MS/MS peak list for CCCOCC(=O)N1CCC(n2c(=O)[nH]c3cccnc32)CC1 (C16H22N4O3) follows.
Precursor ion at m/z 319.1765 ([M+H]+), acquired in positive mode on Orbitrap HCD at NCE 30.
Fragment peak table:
intense:
96.0807 [C6H10N+] 136.0505 [C6H6N3O+] 142.0863 [C7H12NO2+] 188.0819 [C10H10N3O+] 231.1241 [C12H15N4O+] 277.1297 [C13H17N4O3+] 319.1764 [C16H23N4O3+]
moderate:
82.0650 [C5H8N+] 84.0807 [C5H10N+] 98.0964 [C6H12N+] 124.0756 [C7H10NO+] 148.0505 [C7H6N3O+] 166.1227 [C10H16NO+] 176.0455 184.1333 [C10H18NO2+] 219.1241 [C11H15N4O+]
